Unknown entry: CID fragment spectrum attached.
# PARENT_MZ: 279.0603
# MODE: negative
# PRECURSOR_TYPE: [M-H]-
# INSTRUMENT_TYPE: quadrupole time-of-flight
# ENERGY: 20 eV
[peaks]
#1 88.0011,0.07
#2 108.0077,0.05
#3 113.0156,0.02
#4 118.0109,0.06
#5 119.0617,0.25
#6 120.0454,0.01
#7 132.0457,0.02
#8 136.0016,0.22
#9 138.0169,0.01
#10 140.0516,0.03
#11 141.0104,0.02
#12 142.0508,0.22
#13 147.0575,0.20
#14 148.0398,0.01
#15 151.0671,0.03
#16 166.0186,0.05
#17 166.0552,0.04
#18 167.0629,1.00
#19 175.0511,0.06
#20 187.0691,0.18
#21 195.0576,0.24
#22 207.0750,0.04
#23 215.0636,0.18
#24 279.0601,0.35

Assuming [M-H]-, what neutral mass results? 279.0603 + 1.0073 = 280.0676 Da.
Formula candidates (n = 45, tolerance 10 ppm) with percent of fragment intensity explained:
C10H11F3N2O4 +1.7 ppm, 98%
C5H15ClF2N6OS -3.2 ppm, 95%
C10H14F2N2O3S -6.2 ppm, 98%
Equal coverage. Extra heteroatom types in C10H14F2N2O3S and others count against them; C10H11F3N2O4 stands (+1.7 ppm, RDBE 5).
Fragment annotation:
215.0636 C9H9F2N2O2-, loss of CHFO2
195.0576 C9H8FN2O2-, loss of CH2F2O2
187.0691 C8H9F2N2O-, loss of C2HFO3
142.0508 C6H8NO3-, loss of C4H2F3NO
136.0016 C4HF3NO-, loss of C6H9NO3
119.0617 C7H7N2-, loss of C3H3F3O4
118.0109 C4H2F2NO-, loss of C6H8FNO3
Fragment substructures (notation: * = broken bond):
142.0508 *C(=O)NC(CCC)C(=O)O
136.0016 *c1ncoc1C(F)(F)F
Identity: 2-{[5-(trifluoromethyl)-1,3-oxazol-4-yl]formamido}pentanoic acid, C10H11F3N2O4, structure CCCC(NC(=O)c1ncoc1C(F)(F)F)C(=O)O.
